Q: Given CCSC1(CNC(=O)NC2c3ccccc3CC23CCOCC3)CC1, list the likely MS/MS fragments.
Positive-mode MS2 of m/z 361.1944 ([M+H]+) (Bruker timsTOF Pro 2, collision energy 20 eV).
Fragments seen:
SMALL PEAKS (<5%): 361.1948, 159.0811
MID-SIZE PEAKS (5-30%): 169.1022, 143.0862
BIG PEAKS (>30%): 187.1123
